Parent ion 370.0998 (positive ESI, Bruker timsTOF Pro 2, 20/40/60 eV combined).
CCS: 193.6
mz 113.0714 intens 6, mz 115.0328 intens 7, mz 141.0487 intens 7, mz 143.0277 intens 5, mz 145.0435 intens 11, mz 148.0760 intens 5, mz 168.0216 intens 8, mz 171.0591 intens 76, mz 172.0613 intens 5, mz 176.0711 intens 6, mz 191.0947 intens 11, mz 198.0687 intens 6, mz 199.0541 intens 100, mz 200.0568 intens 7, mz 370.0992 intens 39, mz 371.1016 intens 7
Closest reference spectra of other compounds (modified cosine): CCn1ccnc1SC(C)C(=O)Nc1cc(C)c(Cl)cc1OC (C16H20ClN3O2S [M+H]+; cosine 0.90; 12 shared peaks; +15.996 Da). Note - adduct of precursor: [M+H]+. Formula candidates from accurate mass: C12H13F2N9OS (-1.8 ppm), C22H15N3OS (-2.9 ppm), C16H20ClN3O3S (+3.1 ppm), C15H22Cl2FNO4 (+4.2 ppm), C12H16N7O5P (-6.9 ppm); 126 CHNOPSFCl formulas within 10 ppm. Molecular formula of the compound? C16H20ClN3O3S. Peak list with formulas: 198.0687 C10H13ClNO+, 176.0711 C10H10NO2+, 171.0591 C7H11N2OS+, 168.0216 C8H7ClNO+, 145.0435 C5H9N2OS+, 141.0487 C6H9N2S+, 115.0328 C4H7N2S+, 113.0714 C5H9N2O+. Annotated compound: N-(4-chloro-2-methoxy-5-methylphenyl)-2-{[5-(hydroxymethyl)-1-methyl-1H-imidazol-2-yl]sulfanyl}propanamide. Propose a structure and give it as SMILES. COc1cc(Cl)c(C)cc1NC(=O)C(C)Sc1ncc(CO)n1C.
